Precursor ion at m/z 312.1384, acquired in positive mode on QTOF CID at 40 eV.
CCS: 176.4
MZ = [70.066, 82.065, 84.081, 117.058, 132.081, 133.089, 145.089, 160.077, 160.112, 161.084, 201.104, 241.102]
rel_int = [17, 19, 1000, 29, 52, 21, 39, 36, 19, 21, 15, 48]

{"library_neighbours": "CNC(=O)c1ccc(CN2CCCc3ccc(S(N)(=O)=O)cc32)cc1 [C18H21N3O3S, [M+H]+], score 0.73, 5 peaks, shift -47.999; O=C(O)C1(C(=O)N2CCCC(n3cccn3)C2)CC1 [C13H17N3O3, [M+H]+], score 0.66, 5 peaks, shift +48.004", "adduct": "[M+H]+", "formula": "C14H21N3O3S", "precursor_ion": "C14H22N3O3S+", "fragments": "241.102 C11H17N2O2S+, 160.077 C10H10NO+, 145.089 C10H11N+, 132.081 C9H10N+, 84.081 C5H10N+", "smiles": "O=C(CN(C)C1CC1)Nc1cc(S(N)(=O)=O)cc(C)c1C"}
